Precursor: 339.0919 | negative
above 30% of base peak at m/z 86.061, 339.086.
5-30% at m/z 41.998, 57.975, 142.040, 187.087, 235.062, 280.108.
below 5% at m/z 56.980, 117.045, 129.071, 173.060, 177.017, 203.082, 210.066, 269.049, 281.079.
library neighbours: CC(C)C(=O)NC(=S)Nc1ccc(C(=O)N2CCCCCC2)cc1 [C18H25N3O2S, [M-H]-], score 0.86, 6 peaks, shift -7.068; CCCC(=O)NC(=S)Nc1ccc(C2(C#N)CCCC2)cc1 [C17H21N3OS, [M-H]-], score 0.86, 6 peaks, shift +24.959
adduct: [M-H]-
formula: C17H16N4O2S
precursor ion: C17H15N4O2S-
fragments: 269.049 C13H9N4OS-, 210.066 C12H8N3O-, 86.061 C4H8NO-, 57.975 CNS-, 41.998 CNO-
smiles: CCCC(=O)NC(=S)Nc1cccc(-c2nc3ncccc3o2)c1
name: N-butyryl-N'-(3-[1,3]oxazolo[4,5-b]pyridin-2-ylphenyl)thiourea
instrument: Orbitrap ID-X
collision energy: stepped or merged NCE 20/30/60
